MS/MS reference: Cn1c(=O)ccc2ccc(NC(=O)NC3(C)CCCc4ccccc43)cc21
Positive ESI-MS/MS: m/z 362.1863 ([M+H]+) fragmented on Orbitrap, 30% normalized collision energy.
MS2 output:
| m/z | Intensität (%) |
| :-: | :-: |
| 145.1012 | 10.0 |
| 175.0867 | 33.6 |
| 201.0659 | 100.0 |
| 218.0927 | 18.7 |
| 362.1862 | 10.0 |
